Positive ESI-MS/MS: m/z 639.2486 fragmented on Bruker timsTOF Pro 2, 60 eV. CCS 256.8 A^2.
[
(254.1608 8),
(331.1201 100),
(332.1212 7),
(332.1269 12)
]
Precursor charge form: [2M+Na]+. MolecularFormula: C16H21ClN2O2. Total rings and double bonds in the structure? 7.
